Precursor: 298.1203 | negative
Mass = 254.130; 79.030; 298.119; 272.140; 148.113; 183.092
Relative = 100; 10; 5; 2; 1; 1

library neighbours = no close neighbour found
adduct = [M-H]-
formula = C16H17N3O3
fragments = 254.130 C15H16N3O-, 79.030 C4H3N2-
neutral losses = CO2 (carbon dioxide) to 254.130
rdbe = 10
smiles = CC(C)(C)c1ccc(NC(=O)c2cnc(C(=O)O)cn2)cc1
instrument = Bruker timsTOF Pro 2
collision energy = stepped 20/40/60 eV
ccs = 188.1
